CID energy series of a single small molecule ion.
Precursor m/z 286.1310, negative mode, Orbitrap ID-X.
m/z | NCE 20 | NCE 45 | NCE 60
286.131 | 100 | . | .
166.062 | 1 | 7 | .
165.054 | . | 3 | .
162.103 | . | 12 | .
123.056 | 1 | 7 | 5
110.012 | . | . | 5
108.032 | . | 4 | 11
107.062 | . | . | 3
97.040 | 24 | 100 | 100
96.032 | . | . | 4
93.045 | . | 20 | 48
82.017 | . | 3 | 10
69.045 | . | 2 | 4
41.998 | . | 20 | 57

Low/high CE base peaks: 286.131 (C14H16N5O2-) / 97.040 (C4H5N2O-).
Fragmented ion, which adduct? [M-H]-. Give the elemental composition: C14H17N5O2. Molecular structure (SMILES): Cn1c(C(=O)N2CCN(c3ccncc3)CC2)c[nH]c1=O.
